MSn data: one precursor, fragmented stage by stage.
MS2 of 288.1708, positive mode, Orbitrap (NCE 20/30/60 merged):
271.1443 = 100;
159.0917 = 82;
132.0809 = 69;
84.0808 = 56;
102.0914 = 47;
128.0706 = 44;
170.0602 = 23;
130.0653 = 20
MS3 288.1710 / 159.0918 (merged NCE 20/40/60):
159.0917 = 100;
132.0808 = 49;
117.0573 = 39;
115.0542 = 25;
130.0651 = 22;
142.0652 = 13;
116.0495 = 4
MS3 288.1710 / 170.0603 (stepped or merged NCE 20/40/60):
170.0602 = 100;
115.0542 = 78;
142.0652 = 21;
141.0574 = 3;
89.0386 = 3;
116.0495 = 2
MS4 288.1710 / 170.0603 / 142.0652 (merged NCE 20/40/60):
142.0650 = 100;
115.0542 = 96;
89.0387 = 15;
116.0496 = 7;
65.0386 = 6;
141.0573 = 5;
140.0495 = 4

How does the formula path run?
C16H22N3O2+, minus C6H11NO2 gives C10H11N2+
C16H22N3O2+, minus C5H14N2O gives C11H8NO+, minus CO gives C10H8N+
1. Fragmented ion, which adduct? [M+H]+
2. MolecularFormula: C16H21N3O2
3. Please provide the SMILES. c1ccc2[nH]cc(CC(N)C(=O)N3CCCC(O)C3)c2c1
